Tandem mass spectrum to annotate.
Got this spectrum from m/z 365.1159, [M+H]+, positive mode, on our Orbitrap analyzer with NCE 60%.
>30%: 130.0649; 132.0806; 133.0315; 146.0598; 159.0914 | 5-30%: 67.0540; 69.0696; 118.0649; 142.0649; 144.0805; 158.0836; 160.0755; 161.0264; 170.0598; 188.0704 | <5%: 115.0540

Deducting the [M+H]+ adduct from the precursor gives 365.1159 - 1.0073 = 364.1086 Da.
Accurate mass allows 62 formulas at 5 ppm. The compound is C17H20N2O5S (-1.8 ppm, 9 rings plus double bonds).
Major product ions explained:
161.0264 C6H9O3S+, loss of C11H12N2O2
159.0914 C10H11N2+, loss of C7H10O5S; tryptophan immonium
146.0598 C9H8NO+, loss of C8H13NO4S
133.0315 C5H9O2S+, loss of C12H12N2O3
132.0806 C9H10N+, loss of C8H11NO5S
130.0649 C9H8N+, loss of C8H13NO5S; indolylmethyl (quinolinium)
67.0540 C5H7+, loss of C12H14N2O5S
Substructures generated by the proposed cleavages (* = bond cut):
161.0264 *C(=O)CC1CCS(=O)(=O)C1
159.0914 *NC(*)Cc1c[nH]c2ccccc12
133.0315 *CC1CCS(=O)(=O)C1
132.0806 *Cc1c[nH]c2ccccc12
Everything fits O=C(CC1CCS(=O)(=O)C1)NC(Cc1c[nH]c2ccccc12)C(=O)O, a C17H20N2O5S molecule.
